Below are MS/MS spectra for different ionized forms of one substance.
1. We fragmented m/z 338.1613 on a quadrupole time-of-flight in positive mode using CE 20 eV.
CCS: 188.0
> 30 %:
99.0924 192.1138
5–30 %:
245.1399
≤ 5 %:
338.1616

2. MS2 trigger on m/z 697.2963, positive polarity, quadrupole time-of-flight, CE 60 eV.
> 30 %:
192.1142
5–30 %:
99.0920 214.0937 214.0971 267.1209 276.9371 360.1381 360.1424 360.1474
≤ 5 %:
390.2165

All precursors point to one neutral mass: 337.1540 from 338.1613 as [M+H]+; 337.1535 from 697.2963 as [2M+Na]+.
formula: C18H19N5O2
fragments: from the [M+H]+ precursor, 245.1399 C13H17N4O+, 192.1138 C10H14N3O+, 99.0924 C5H11N2+
smiles: c1(-c2noc(CN3CCN(C(=O)c4ccc[nH]4)CC3)n2)ccccc1
